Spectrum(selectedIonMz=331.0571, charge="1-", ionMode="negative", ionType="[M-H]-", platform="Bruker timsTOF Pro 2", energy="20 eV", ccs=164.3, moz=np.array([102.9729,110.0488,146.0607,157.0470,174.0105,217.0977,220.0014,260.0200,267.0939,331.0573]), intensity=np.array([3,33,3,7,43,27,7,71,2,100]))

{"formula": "C13H14F2N2O4S", "groups": "sulfone, benzene ring", "smiles": "CCc1nnc(CS(=O)(=O)Cc2cccc(OC(F)F)c2)o1"}
